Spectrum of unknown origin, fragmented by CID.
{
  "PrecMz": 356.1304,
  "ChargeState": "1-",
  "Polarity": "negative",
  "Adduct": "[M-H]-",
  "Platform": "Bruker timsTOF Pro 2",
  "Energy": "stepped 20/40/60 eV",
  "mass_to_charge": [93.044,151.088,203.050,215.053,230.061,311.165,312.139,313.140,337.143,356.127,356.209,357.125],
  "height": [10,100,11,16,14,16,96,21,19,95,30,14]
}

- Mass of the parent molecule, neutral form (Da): 357.1358
- Parent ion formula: C15H22N3O5S-
- Annotated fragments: 312.139 C14H22N3O3S-; 230.061 C8H12N3O3S-; 151.088 C8H11N2O-; 93.044 C5H5N2-
- Annotate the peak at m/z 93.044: C5H5N2-
- Neutral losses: CO2 (carbon dioxide) to 312.139
- Deduce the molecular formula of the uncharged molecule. C15H23N3O5S
- Degree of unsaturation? 6
- Contained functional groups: carboxylic acid; sulfonamide; pyrrolidine; pyrazole
- Predicted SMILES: CCC1C(C(=O)O)CCN1S(=O)(=O)c1cnn(C2CCOCC2)c1
- Compound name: 2-ethyl-1-{[1-(oxan-4-yl)-1H-pyrazol-4-yl]sulfonyl}pyrrolidine-3-carboxylic acid
